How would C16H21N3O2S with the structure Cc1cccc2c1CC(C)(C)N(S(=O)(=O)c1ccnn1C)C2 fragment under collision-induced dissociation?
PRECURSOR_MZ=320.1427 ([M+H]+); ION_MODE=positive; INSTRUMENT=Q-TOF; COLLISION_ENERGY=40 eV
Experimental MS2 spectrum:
moz = [83.0610,105.0704,117.0702,129.0702,131.0859,144.0937,159.1172,162.0335]
abundance = [0.39,0.31,0.19,0.17,0.54,0.44,1.00,0.49]
annotation = ["C4H7N2+","C8H9+","C9H9+","C10H9+","C10H11+","C11H12+","C12H15+",""]
CCS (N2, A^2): 172.7
